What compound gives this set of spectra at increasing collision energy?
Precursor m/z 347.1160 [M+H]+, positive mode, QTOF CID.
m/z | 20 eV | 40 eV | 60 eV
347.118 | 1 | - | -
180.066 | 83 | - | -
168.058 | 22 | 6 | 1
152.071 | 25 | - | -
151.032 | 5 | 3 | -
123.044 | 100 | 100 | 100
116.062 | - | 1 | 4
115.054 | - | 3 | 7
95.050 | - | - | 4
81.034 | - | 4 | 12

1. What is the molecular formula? C18H19ClN2O3
2. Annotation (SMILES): N(C(=O)CNC(=O)c1cc(C)oc1C)C1(c2ccc(Cl)cc2)CC1
